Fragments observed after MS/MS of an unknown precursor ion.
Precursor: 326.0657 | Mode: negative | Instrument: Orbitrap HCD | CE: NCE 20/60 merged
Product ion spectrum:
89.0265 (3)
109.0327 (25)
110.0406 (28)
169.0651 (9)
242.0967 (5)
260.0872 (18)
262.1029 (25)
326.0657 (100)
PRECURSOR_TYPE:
[M-H]-
Give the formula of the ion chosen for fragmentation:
C18H13FNO2S-
Which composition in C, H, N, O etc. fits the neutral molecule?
C18H14FNO2S
Sum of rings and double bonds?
12
Contained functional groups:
aniline nitrogen, sulfonamide, benzene ring, aryl fluoride
Structure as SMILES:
O=S(=O)(Nc1cccc(F)c1)c1ccc(-c2ccccc2)cc1
